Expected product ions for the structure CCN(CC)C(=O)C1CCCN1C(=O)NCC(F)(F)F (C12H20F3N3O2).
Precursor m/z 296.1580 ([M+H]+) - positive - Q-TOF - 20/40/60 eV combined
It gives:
minor (<5%): [72.046; 106.010; 169.134]
moderate (5-30%): [70.067; 74.098; 100.077; 223.070]
major (>30%): [171.150; 195.075; 197.129]
CCS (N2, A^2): 163.3
